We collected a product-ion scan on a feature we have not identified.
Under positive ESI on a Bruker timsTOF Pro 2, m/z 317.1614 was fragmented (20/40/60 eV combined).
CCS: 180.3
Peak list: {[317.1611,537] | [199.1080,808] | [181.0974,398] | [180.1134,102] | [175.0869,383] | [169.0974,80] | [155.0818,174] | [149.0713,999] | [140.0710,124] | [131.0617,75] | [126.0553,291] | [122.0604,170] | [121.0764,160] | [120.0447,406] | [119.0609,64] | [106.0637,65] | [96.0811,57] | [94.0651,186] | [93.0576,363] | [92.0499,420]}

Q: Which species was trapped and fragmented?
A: [M+H]+
Q: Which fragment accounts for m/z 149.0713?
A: C8H9N2O+
Q: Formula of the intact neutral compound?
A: C16H20N4O3
Q: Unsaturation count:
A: 9
Q: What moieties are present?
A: amide; lactam; pyridine
Q: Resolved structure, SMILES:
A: C1(C(=O)NC)CC(=O)N(C2CN(C(=O)c3cncc(C)c3)C2)C1
Q: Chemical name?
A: N-methyl-1-[1-(5-methylpyridine-3-carbonyl)azetidin-3-yl]-5-oxopyrrolidine-3-carboxamide
